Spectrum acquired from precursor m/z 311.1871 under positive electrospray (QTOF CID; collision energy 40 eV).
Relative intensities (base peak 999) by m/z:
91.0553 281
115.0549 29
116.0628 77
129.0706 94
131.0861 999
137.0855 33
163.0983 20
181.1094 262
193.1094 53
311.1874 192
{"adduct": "[M+H]+", "neutral_mass": "310.1794", "precursor_ion": "C18H23N4O+", "fragments": "193.1094 C9H13N4O+, 181.1094 C8H13N4O+, 131.0861 C10H11+, 129.0706 C10H9+, 116.0628 C9H8+, 91.0553 C7H7+", "diagnostic_ions": "91.0553 = benzyl/tropylium", "formula": "C18H22N4O", "rdbe": "10", "groups": "aniline nitrogen, benzene ring, morpholine, pyrimidine", "smiles": "c1ccc2c(c1)CCC2CNc1cc(N2CCOCC2)ncn1"}
